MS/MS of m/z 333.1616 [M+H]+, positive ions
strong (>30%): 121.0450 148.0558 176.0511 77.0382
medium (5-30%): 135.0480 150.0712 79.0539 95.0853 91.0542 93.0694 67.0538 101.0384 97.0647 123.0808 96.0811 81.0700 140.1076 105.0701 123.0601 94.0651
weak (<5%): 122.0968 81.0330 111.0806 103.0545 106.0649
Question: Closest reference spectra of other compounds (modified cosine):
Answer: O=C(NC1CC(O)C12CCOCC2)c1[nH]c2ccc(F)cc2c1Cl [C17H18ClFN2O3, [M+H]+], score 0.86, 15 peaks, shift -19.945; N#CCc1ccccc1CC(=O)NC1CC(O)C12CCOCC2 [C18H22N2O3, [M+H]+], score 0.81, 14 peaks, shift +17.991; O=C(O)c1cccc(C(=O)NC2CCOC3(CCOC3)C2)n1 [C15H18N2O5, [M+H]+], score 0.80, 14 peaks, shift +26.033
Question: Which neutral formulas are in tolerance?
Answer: C19H25O3P (+0.6 ppm), C18H21FN2O3 (+2.1 ppm), C12H23F3N2O5 (-4.8 ppm), C13H24N4O4S (+7.5 ppm); 52 CHNOPSFCl formulas within 10 ppm
Question: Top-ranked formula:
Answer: C18H21FN2O3
Question: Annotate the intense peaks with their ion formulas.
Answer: 176.0511 C10H7FNO+, 150.0712 C9H9FN+, 148.0558 C9H7FN+, 135.0480 C8H6FN+, 77.0382 C6H5+
Question: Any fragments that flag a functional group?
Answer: 77.0382 = phenyl
Question: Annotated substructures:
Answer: amide; benzene ring; indole; aryl fluoride
Question: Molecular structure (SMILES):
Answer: Cc1ccc(F)c2[nH]c(C(=O)NC3CCOC34CCOCC4)cc12
Question: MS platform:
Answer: Bruker timsTOF Pro 2
Question: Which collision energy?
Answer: 60 eV
Question: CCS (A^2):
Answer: 181.0
